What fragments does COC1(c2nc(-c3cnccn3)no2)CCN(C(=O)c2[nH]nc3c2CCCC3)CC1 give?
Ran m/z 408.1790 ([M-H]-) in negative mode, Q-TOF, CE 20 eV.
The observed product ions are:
{"mz_array": [119.0359, 164.0829, 185.0832, 190.0981, 198.1034, 228.0894, 228.1143, 253.1097, 271.1204, 333.1471, 376.1532, 408.1785],
 "intensity_array": [3, 13, 7, 2, 2, 7, 11, 2, 7, 17, 46, 100],
 "label": ["C5H3N4-", "C8H10N3O-", "C10H9N4-", "C10H12N3O-", "C12H12N3-", "C11H10N5O-", "C13H14N3O-", "", "", "", "C19H18N7O2-", "C20H22N7O3-"]}
